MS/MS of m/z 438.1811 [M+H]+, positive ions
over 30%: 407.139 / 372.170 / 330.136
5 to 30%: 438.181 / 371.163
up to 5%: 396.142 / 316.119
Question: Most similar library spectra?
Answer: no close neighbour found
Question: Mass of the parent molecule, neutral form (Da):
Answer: 437.1731
Question: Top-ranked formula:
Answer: C22H24ClN7O
Question: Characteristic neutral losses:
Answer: CH5N (methylamine) to 407.139
Question: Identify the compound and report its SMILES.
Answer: CNC(=O)c1ccccc1Nc1nc(Nc2ccc(N3CCNCC3)cc2)ncc1Cl
Question: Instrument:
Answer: Orbitrap ID-X
Question: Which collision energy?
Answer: 30% (normalized)
